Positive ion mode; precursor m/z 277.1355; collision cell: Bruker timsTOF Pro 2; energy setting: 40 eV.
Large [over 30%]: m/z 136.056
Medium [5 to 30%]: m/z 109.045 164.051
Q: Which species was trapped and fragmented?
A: [M+H]+
Q: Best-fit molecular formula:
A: C15H17FN2O2
Q: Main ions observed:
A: 164.051 C9H7FNO+, 136.056 C8H7FN+, 109.045 C7H6F+
Q: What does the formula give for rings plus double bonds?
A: 8
Q: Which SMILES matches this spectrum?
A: CC1(C)CC1NC(=O)CN1C(=O)Cc2cc(F)ccc21
